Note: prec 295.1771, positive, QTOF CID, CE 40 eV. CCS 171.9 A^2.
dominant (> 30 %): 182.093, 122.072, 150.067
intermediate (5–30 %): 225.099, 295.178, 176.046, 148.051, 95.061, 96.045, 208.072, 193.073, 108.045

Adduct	[M+H]+
Neutral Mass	294.1692
Precursor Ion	C14H23N4O3+
Fragments	225.099 C9H13N4O3+, 182.093 C8H12N3O2+, 176.046 C8H6N3O2+, 150.067 C7H8N3O+, 122.072 C6H8N3+
Formula	C14H22N4O3
Rdbe	6
Groups	ester; amide; methoxy
Smiles	CCC(CC)NC(=O)c1nnc2n1CC(C(=O)OC)CC2
